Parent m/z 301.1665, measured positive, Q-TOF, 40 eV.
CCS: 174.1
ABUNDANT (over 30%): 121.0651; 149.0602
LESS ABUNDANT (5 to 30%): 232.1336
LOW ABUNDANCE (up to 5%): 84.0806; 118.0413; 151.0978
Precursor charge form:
[M+H]+
Mass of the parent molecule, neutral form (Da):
300.1586
What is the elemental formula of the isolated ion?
C16H21N4O2+
Interpreted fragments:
232.1336 C14H18NO2+, 149.0602 C9H9O2+, 121.0651 C8H9O+
Seeing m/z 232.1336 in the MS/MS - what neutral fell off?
C2H3N3
Substructure-indicative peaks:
84.0806 = tetrahydropyridinium (piperidine type)
What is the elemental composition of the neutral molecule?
C16H20N4O2
Functional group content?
ester, methoxy, tertiary amine, benzene ring, piperidine
Deduced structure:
COC(=O)c1ccc(CN2CCCCC2c2nnc[nH]2)cc1
